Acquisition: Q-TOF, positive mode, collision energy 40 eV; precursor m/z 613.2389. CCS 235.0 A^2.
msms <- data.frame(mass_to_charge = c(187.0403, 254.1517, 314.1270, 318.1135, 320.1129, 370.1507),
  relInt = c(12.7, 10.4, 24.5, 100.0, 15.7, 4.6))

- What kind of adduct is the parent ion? [2M+Na]+
- Elemental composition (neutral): C15H21NO3S
- Connectivity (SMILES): Cc1cccc2c1N(S(=O)(=O)CCC1CCCO1)CC2
